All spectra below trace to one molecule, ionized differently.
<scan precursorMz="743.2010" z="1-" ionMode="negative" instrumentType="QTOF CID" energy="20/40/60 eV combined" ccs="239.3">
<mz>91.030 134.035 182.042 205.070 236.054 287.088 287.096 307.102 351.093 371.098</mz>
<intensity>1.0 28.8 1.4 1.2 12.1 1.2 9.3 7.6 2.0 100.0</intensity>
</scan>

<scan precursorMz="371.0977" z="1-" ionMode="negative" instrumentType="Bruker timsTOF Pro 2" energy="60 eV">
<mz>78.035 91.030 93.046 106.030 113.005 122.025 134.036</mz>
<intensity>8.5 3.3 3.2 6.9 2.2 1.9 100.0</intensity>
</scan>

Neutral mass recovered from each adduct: 372.1041 from 743.2010 as [2M-H]-; 372.1050 from 371.0977 as [M-H]-.
FORMULA	C15H15F3N4O4
FRAGMENTS	from the [2M-H]- precursor, 371.098 C15H14F3N4O4-, 134.035 C6H4N3O-
SMILES	O=C(O)C1CN(C(=O)CCn2nc3ccccn3c2=O)CC1C(F)(F)F
